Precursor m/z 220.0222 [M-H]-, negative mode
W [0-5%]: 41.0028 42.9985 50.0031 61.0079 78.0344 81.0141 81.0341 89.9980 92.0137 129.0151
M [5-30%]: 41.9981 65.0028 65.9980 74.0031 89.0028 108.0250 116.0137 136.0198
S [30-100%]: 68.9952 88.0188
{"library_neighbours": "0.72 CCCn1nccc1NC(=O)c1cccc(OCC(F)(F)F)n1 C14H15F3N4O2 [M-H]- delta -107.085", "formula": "C8H6F3NO3", "precursor_ion": "C8H5F3NO3-", "fragments": "136.0198 C7H3FNO-; 116.0137 C7H2NO-; 89.9980 C5NO-; 89.0028 C6HO-; 88.0188 C6H2N-; 74.0031 C5N-; 68.9952 CF3-; 41.9981 CNO-", "diagnostic_ions": "41.9981 = cyanate", "smiles": "O=C(O)c1cccn(CC(F)(F)F)c1=O", "instrument": "Orbitrap ID-X", "collision_energy": "60% (normalized)"}
